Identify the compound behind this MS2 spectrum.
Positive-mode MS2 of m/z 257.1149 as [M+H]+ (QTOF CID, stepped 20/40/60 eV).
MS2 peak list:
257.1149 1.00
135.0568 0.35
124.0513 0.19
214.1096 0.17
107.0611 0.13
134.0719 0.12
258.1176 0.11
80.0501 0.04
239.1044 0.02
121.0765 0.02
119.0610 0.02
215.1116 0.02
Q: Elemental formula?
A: C12H12N6O
Q: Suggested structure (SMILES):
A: c1(C=Cc2nc3c(cnn3C)c(=O)[nH]2)ccn(C)n1
